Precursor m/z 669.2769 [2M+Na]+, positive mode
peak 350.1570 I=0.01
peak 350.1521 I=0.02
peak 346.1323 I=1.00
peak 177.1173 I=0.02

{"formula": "C19H18FN3O", "fragments": "346.1323 C19H18FN3NaO+", "instrument": "Bruker timsTOF Pro 2", "collision_energy": "20/40/60 eV combined", "ccs": "243.0"}
